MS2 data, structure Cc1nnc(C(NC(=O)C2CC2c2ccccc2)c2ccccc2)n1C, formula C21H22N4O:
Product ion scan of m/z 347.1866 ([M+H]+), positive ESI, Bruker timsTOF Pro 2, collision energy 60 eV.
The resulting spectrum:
strong (30-100%)	98.072 [C4H8N3+] 115.055 [C9H7+] 117.058 [C8H7N+] 117.070 [C9H9+] 127.055 [C10H7+] 186.103 [C11H12N3+]
medium (5-30%)	77.039 [C6H5+] 79.055 [C6H7+] 91.055 [C7H7+] 106.066 [C7H8N+] 118.066 [C8H8N+] 145.077
weak (0-5%)	89.039 [C7H5+] 90.047 [C7H6+] 104.050 [C7H6N+] 126.047 [C10H6+] 145.065 [C10H9O+] 185.096
Ion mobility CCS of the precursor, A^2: 191.6
